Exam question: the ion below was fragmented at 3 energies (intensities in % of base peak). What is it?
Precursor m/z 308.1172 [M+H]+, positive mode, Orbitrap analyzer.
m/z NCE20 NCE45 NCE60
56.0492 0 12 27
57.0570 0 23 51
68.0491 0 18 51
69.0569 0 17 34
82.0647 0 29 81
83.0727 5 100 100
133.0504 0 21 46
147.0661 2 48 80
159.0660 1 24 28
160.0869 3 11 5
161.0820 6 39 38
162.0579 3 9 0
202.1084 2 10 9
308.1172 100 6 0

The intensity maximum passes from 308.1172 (C13H18N5O2S+) at low energy to 83.0727 (C5H9N+) at high energy.
FRAGMENTS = 202.1084 C10H12N5+, 161.0820 C8H9N4+, 160.0869 C9H10N3+, 159.0660 C8H7N4+, 147.0661 C7H7N4+, 133.0504 C6H5N4+, 83.0727 C5H9N+, 82.0647 C5H8N+
FORMULA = C13H17N5O2S
SMILES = c1cnc(C#N)c(N2CCCN(S(=O)(=O)C3CC3)CC2)n1
